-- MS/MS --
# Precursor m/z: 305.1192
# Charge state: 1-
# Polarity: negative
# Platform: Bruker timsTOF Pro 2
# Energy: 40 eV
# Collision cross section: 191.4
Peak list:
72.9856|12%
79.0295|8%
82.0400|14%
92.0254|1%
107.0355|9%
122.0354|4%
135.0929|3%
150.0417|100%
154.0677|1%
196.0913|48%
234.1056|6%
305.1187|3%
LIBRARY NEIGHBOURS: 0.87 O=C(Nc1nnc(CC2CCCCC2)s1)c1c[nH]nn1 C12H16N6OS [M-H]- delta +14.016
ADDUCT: [M-H]-
NEUTRAL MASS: 306.1263
FORMULA: C13H18N6OS
RDBE: 8
SMILES: C1CCCCC1Cc1nnc(NC(=O)c2n[nH]nc2C)s1
